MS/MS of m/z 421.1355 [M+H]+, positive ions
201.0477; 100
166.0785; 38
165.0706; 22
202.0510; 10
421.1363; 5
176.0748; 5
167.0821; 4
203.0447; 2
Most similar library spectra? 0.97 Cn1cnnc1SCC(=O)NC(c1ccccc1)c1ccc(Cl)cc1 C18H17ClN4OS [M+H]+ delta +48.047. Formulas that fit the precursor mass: C18H26ClFN2O4S (-0.9 ppm), C21H25ClN2O3S (+1.9 ppm), C22H26ClO4P (+6.0 ppm), C16H23ClF2N6OS (-6.8 ppm), C24H18F6 (-7.3 ppm); 214 CHNOPSFCl formulas within 10 ppm. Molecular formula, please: C21H25ClN2O3S. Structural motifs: amide; sulfone; tertiary amine; benzene ring; aryl chloride. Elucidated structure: c1cc(C(NC(=O)CN(CC)C2CCS(=O)(=O)C2)c2ccccc2)ccc1Cl. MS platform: Bruker timsTOF Pro 2. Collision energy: 20/40/60 eV combined. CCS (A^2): 201.3.
